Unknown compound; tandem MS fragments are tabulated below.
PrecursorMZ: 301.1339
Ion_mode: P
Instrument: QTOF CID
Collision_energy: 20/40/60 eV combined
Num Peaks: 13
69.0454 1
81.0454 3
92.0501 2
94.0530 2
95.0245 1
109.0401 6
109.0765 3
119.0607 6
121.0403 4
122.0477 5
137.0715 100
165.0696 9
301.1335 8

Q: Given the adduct [M+H]+, what is the neutral mass? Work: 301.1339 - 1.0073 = 300.1266 Da.
Accurate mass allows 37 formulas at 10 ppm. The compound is C12H20N4O3S (+3.4 ppm, 5 rings plus double bonds).
Annotated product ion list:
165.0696 C5H13N2O2S+, loss of C7H8N2O
137.0715 C7H9N2O+, loss of C5H12N2O2S
122.0477 C6H6N2O+, loss of C6H15N2O2S
121.0403 C6H5N2O+, loss of C6H16N2O2S
119.0607 C7H7N2+, loss of C5H14N2O3S
Cleaved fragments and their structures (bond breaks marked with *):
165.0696 *N1CCC(S(=O)(=O)NC)C1
137.0715 *C(=O)c1cn[nH]c1C(C)C
This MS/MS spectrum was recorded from CNS(=O)(=O)C1CCN(C(=O)c2cn[nH]c2C(C)C)C1, which has the formula C12H20N4O3S.
